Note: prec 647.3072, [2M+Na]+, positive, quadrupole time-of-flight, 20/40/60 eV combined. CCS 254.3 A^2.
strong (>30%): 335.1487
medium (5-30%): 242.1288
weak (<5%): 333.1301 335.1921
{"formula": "C17H20N4O2", "precursor_ion": "C34H40N8NaO4+", "fragments": "335.1487 C17H20N4NaO2+, 242.1288 C14H16N3O+", "rdbe": "10", "groups": "amide, aniline nitrogen, benzene ring, piperidine", "smiles": "NC(=O)c1ccc(NC(=O)c2ccc[nH]2)cc1N1CCCCC1", "name": "N-[4-carbamoyl-3-(piperidin-1-yl)phenyl]-1H-pyrrole-2-carboxamide"}
